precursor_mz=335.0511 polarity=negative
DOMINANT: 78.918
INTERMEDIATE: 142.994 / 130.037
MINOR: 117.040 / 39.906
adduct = [M-H]-
formula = C14H17BrN4O
fragments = 78.918 Br-
groups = methoxy; tertiary amine; pyridine; pyrrolidine; imidazole; aryl bromide
smiles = n1cc(Br)cc(CN2CC(OC)CC2c2ncc[nH]2)c1
instrument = Bruker timsTOF Pro 2
collision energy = 60 eV
ccs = 192.9
